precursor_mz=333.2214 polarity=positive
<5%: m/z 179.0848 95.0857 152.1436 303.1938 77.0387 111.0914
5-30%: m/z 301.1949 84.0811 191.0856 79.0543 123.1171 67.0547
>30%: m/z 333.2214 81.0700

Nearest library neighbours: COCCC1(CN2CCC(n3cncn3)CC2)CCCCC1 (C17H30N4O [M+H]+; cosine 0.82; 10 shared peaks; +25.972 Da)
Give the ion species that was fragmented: [M+H]+
Molecular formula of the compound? C16H32N2O3S
Elemental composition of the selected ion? C16H33N2O3S+
Annotated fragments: 301.1949 C15H29N2O2S+; 123.1171 C9H15+; 84.0811 C5H10N+; 81.0700 C6H9+; 79.0543 C6H7+
Is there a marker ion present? 84.0811 = tetrahydropyridinium (piperidine type)
Structure, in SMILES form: COCCC1(CN2CCCC(NS(C)(=O)=O)C2)CCCCC1
Which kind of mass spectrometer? Bruker timsTOF Pro 2
CE: stepped 20/40/60 eV
Collision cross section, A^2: 176.9
